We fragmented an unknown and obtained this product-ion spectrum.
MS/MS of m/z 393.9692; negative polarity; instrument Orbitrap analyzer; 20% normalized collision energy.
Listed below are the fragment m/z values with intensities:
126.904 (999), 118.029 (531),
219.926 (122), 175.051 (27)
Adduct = [M-H]-
Formula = C14H10IN3O3
Smiles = c1cccc(OCC(=O)NN=Cc2ccc(I)o2)c1C#N
